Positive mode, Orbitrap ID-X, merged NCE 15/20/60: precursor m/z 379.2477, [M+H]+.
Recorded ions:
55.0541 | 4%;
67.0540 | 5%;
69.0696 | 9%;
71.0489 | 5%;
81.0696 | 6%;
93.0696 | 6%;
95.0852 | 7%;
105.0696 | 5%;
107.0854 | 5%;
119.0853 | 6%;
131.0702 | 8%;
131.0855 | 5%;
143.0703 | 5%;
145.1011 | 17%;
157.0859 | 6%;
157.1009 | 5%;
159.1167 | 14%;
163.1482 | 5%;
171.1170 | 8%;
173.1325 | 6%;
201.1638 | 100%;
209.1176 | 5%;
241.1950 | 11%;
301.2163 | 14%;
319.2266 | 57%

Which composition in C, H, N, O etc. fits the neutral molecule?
C22H34O5
What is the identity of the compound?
17-Acetoxygrindelic acid
Proposed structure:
CC(=O)OCC1=CCC2C(C)(C)CCCC2(C)C12CCC(C)(CC(=O)O)O2
Organism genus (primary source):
Grindelia
